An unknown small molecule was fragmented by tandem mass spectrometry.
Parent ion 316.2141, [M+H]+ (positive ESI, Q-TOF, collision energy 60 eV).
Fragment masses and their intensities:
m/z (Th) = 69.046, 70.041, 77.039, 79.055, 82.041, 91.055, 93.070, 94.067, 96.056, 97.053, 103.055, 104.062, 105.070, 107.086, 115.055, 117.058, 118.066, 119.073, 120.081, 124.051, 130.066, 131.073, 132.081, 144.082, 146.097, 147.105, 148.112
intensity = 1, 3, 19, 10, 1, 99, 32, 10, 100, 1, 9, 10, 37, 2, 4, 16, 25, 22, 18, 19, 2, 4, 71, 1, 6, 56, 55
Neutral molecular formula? C17H25N5O
Compound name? N-({4-[(dimethylamino)methyl]phenyl}methyl)-N-ethyl-3-(4H-1,2,4-triazol-3-yl)propanamide
Top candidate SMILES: CCN(Cc1ccc(CN(C)C)cc1)C(=O)CCc1nnc[nH]1
